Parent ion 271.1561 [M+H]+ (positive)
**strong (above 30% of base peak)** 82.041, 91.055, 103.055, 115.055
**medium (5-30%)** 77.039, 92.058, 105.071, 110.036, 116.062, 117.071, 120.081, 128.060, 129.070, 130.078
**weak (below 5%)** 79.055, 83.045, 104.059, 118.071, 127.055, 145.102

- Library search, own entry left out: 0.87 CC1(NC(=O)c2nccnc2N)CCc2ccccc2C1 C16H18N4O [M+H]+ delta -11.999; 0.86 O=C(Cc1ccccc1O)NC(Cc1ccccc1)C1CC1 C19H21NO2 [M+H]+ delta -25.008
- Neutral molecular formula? C15H18N4O
- From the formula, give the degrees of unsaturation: 9
- Proposed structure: CC1CC(c2ccccc2)CN1C(=O)Cc1nc[nH]n1
- Common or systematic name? 1-(2-methyl-4-phenylpyrrolidin-1-yl)-2-(1H-1,2,4-triazol-3-yl)ethan-1-one
- Instrument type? Bruker timsTOF Pro 2
- Energy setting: 60 eV
- CCS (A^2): 167.4
